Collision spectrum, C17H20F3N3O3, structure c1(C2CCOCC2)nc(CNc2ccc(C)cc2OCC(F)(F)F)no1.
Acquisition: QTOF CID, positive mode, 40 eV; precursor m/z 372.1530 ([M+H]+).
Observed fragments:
m/z 134.061: 49
m/z 135.068: 26 = C8H9NO+
m/z 160.087: 13 = C9H10N3+
m/z 161.095: 8
m/z 162.067: 5
m/z 218.079: 100 = C10H11F3NO+
m/z 231.075: 5
m/z 243.074: 5
Ion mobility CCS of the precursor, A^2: 189.9
